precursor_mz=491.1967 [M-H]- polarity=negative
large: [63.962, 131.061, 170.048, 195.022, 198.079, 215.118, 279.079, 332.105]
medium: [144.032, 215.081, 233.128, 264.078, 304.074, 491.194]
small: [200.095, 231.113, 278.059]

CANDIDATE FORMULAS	C23H32N4O6S (-0.6 ppm), C21H26F2N8O4 (-1.1 ppm), C18H27F3N8O5 (-3.4 ppm), C17H37ClN4O8S (+3.9 ppm); 146 CHNOPSFCl formulas within 5 ppm
FORMULA	C23H32N4O6S
FRAGMENTS	278.059 C12H12N3O3S-; 63.962 O2S-
SMILES	O=C(CN1C(=O)C2CCCCN2c2ccc(S(=O)(=O)N3CCCC3)cc21)NCC1COCCO1
INSTRUMENT	Orbitrap ID-X, MSn scans merged into one pseudo-MS2
COLLISION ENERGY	NCE 20/40/45/60 merged
